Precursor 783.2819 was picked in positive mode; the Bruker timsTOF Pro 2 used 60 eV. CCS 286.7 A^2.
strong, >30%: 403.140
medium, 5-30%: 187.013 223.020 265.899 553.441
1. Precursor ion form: [2M+Na]+
2. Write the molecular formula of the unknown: C18H19F3N4O2
